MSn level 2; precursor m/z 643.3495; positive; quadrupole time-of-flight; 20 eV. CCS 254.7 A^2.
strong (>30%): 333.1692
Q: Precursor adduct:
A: [2M+Na]+
Q: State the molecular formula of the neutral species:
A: C18H22N4O
Q: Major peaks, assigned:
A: 333.1692 C18H22N4NaO+
